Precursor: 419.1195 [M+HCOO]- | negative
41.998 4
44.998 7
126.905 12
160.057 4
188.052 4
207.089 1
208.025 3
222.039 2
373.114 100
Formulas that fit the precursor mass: C18H19FN4O2S (+0.1 ppm), C14H24F2O7S (+0.6 ppm), C17H26O5S2 (-2.3 ppm), C13H28ClN2O4PS (+4.6 ppm); 58 CHNOPSFCl formulas within 5 ppm. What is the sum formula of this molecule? C18H19FN4O2S. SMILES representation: CCc1nn(C)cc1NC(=O)Cn1c(-c2ccc(F)cc2)c(C)sc1=O. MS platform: Orbitrap ID-X. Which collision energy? stepped or merged NCE 15/20/60.
